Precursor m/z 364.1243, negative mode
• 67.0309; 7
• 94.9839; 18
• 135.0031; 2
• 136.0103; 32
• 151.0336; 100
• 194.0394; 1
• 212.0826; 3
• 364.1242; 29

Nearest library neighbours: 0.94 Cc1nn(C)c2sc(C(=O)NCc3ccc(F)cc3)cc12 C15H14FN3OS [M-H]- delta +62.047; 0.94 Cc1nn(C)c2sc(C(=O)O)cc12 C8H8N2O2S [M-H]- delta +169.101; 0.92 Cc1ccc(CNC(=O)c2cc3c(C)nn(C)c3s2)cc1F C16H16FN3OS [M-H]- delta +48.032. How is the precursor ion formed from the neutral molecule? [M-H]-. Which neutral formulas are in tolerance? C19H19N5OS (+1.5 ppm), C16H26ClFNO3P (-1.9 ppm), C14H25FN3O3PS (-6.2 ppm), C10H18F2N9O2P (+7.3 ppm); 91 CHNOPSFCl formulas within 10 ppm. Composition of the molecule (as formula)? C19H19N5OS. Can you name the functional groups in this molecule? amide; benzene ring; thiophene; pyrazole. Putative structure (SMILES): Cc1nn(C)c2sc(C(=O)NCc3ccccc3Cn3cccn3)cc12. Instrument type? Bruker timsTOF Pro 2. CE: stepped 20/40/60 eV. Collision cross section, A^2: 193.1.
